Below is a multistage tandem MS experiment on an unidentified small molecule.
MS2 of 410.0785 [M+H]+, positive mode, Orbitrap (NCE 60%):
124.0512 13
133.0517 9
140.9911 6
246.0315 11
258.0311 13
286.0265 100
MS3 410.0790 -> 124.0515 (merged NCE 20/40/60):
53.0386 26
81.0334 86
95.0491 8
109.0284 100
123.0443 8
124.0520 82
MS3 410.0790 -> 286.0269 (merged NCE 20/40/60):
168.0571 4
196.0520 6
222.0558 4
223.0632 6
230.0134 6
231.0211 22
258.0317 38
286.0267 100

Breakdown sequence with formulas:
C22H17ClNO5+ -(C7H8O2)-> C15H9ClNO3+
Question: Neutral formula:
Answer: C22H16ClNO5
Question: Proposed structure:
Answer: COc1ccc(OCC(=O)Nc2ccc3c(=O)c4cccc(Cl)c4oc3c2)cc1
